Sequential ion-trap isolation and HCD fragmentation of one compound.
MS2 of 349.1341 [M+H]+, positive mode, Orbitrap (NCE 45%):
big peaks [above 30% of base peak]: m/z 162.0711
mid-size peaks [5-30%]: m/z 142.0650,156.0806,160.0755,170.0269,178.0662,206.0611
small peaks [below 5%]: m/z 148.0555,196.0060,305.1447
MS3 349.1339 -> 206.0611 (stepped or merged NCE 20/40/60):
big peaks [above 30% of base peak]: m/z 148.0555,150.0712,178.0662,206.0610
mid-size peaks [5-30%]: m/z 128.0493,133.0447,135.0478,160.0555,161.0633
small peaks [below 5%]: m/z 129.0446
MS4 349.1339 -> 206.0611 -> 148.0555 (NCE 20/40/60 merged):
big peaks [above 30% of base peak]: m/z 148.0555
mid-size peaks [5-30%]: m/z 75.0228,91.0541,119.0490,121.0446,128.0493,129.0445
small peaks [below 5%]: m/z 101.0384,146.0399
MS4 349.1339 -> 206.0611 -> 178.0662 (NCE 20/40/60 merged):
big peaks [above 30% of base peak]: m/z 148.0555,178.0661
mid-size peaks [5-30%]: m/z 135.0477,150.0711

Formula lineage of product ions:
C21H18FN2O2+ -(C10H9N)-> C11H9FNO2+ -(C2H2O2)-> C9H7FN+
C21H18FN2O2+ -(C10H9N)-> C11H9FNO2+ -(CO)-> C10H9FNO+
formula	C21H17FN2O2
class	Organoheterocyclic compounds > Indoles and derivatives > Indolyl carboxylic acids and derivatives
smiles	Cc1c(Cc2ccc3ccccc3n2)c2cc(F)ccc2n1CC(=O)O
